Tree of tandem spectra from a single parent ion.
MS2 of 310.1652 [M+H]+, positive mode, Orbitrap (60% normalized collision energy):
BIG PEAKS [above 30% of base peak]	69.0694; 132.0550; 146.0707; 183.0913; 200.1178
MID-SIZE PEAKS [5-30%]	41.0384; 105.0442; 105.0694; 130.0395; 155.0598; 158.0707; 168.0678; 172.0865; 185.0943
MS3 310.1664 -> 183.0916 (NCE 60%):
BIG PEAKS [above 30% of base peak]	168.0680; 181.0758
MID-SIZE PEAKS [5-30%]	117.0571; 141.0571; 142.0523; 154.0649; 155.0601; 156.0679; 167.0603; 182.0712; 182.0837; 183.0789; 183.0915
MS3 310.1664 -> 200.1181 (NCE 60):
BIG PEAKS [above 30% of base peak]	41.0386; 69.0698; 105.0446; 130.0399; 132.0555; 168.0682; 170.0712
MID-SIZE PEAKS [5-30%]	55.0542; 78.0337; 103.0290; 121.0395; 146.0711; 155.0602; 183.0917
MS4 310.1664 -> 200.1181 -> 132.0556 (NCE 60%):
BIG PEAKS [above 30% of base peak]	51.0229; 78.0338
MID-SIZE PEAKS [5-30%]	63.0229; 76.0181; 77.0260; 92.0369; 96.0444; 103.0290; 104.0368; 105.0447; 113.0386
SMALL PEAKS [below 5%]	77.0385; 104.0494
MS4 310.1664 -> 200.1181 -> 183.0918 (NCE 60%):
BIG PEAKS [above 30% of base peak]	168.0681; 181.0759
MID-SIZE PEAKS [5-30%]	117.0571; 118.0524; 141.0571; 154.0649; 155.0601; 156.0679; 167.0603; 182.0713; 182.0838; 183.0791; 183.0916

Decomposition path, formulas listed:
C17H20N5O+ -(C5H9N3O)-> C12H11N2+
C17H20N5O+ -(C5H6N2O)-> C12H14N3+ -(C5H8)-> C7H6N3+
C17H20N5O+ -(C5H6N2O)-> C12H14N3+ -(H3N)-> C12H11N2+
1. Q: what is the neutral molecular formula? C17H19N5O
2. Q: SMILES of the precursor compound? Cc1ccc(OCC2CCN(c3ncccc3C#N)CC2)nn1
